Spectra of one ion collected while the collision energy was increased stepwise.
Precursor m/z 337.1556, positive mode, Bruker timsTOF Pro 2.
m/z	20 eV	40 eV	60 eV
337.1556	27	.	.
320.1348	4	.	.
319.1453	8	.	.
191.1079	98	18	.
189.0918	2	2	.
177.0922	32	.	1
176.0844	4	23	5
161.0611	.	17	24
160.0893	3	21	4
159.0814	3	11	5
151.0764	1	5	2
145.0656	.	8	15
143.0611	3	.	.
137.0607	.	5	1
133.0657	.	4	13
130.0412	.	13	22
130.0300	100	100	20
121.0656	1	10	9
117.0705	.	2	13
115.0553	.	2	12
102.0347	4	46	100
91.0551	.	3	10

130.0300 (C8H4NO+) is most intense at low collision energy but is overtaken by 102.0347 (C7H4N+) at high collision energy.
Which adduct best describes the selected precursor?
[M+H]+
Predicted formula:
C20H20N2O3
Any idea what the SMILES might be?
COc1cc(CC2CN(C(=O)c3ccc(C#N)cc3)C2)cc(OC)c1
